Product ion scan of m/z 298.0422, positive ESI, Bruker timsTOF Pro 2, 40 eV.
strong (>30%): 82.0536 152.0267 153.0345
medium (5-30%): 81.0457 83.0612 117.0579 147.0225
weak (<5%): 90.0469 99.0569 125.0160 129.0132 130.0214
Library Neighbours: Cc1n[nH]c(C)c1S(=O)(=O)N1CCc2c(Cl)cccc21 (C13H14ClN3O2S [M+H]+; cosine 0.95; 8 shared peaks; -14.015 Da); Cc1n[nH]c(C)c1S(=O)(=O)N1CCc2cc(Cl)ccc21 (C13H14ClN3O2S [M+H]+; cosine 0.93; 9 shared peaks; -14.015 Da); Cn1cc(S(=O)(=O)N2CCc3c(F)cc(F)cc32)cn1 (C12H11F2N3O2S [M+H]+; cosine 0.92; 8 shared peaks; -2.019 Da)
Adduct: [M+H]+
Neutral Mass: 297.0339
Candidate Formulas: C12H12ClN3O2S (+3.5 ppm), C15H8FN3OS (-7.7 ppm), C13H4F5N3 (+8.0 ppm); 60 CHNOPSFCl formulas within 10 ppm
Formula: C12H12ClN3O2S
Fragments: 152.0267 C8H7ClN+, 117.0579 C8H7N+, 83.0612 C4H7N2+, 82.0536 C4H6N2+, 81.0457 C4H5N2+
Smiles: C1Cc2c(Cl)cccc2N1S(=O)(=O)c1cnn(C)c1
